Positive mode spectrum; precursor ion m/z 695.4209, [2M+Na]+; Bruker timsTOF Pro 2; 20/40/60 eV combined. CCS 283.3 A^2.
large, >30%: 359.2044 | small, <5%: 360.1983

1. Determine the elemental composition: C17H28N4O3
